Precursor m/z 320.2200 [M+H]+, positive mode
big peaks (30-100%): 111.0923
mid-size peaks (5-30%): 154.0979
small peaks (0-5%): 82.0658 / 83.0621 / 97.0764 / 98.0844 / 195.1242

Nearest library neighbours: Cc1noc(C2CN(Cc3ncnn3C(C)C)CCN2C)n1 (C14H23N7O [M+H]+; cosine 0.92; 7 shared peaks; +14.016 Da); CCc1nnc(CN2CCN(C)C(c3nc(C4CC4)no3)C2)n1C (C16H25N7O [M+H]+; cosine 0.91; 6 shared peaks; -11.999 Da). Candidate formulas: C17H28F3NO (+1.3 ppm), C15H25N7O (+2.1 ppm), C13H30N5O2P (-3.1 ppm), C16H30FNO4 (-9.9 ppm); 14 CHNOPSFCl formulas within 10 ppm. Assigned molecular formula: C15H25N7O. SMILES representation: Cc1noc(C2CN(Cc3ncnn3CC(C)C)CCN2C)n1. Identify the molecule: 1-methyl-2-(3-methyl-1,2,4-oxadiazol-5-yl)-4-{[1-(2-methylpropyl)-1H-1,2,4-triazol-5-yl]methyl}piperazine. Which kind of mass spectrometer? Bruker timsTOF Pro 2. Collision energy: 40 eV. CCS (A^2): 175.1.
